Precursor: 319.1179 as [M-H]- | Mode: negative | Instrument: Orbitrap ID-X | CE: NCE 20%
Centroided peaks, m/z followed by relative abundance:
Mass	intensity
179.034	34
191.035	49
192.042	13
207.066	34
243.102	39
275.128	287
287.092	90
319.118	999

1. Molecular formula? C17H20O6
2. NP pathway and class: Polyketides; Cyclic polyketides; Phthalide derivatives
3. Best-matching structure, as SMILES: COc1c(C)c2c(c(O)c1CC=C(C)CCC(=O)O)C(=O)OC2
4. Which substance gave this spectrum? mycophenolic acid
5. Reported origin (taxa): Penicillium griseofulvum, Penicillium brevicompactum, Penicillium roqueforti and 2 more
